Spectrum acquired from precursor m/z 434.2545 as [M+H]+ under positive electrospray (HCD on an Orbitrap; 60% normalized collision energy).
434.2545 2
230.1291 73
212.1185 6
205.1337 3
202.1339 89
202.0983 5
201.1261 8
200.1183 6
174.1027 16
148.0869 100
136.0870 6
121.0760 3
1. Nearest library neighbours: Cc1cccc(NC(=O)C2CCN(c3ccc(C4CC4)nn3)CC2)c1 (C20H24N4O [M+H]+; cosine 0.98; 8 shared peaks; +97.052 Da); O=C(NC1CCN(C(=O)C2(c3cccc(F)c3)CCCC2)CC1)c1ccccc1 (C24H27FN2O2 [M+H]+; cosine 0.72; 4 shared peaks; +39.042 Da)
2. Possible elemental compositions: C19H38F3NO4S (-0.3 ppm), C15H37F2N7OS2 (+0.7 ppm), C25H31N5O2 (-1.3 ppm), C15H37FN5O6P (+1.6 ppm); 37 CHNOPSFCl formulas within 5 ppm
3. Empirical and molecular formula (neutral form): C25H31N5O2
4. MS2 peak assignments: 230.1291 C13H16N3O+, 202.1339 C12H16N3+, 201.1261 C12H15N3+, 174.1027 C10H12N3+, 148.0869 C8H10N3+
5. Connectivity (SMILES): C1CN(c2cc3c(nn2)CCC3)CCC1C(=O)N1CCN(c2ccc(C(C)=O)cc2)CC1
